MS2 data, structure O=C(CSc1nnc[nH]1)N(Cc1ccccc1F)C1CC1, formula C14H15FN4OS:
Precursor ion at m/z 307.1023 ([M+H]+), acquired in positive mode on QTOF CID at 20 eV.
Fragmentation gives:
109.0451:70[C7H6F+] 114.0125:14[C3H4N3S+] 142.0075:31[C4H4N3OS+] 166.1033:100[C10H13FN+] 222.0494:2 250.0450:8[C11H9FN3OS+] 307.1029:34[C14H16FN4OS+]
CCS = 166.7
